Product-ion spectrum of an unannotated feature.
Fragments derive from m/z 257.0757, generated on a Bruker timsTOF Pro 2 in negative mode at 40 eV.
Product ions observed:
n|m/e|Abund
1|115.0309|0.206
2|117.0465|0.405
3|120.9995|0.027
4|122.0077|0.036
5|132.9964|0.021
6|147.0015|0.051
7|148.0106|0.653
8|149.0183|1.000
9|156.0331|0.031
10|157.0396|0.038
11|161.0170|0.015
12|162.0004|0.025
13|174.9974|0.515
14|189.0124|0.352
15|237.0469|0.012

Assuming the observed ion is [M-H]-, M is 257.0757 + 1.0073 = 258.0830 Da.
Taking C14H14N2OS from the 27 candidates at 10 ppm (+1.1 ppm error, RDBE 9).
Breaking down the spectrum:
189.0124 C9H5N2OS-, loss of C5H8
174.9974 C8H3N2OS-, loss of C6H10
149.0183 C7H5N2S-, loss of C7H8O
148.0106 C7H4N2S-, loss of C7H9O
147.0015 C7H3N2S-, loss of C7H10O
Fragment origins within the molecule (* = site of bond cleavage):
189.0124 *CC(=O)Nc1ccc2sncc2c1
174.9974 *C(=O)Nc1ccc2sncc2c1
149.0183 *Nc1ccc2sncc2c1
148.0106 *Nc1ccc2sncc2c1
Conclusion: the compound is C#CCCCCC(=O)Nc1ccc2sncc2c1, formula C14H14N2OS.
